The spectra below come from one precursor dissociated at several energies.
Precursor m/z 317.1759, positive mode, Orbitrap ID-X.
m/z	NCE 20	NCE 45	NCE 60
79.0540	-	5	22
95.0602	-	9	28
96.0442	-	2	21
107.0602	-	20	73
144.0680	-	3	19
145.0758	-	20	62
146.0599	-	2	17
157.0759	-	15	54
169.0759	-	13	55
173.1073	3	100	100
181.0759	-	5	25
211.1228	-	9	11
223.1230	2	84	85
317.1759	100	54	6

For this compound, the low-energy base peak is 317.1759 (C20H21N4+) and the high-energy base peak is 173.1073 (C11H13N2+).
{"adduct": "[M+H]+", "formula": "C20H20N4", "smiles": "c1(N2CCC3CN(c4ccccn4)CC32)nccc2ccccc12"}
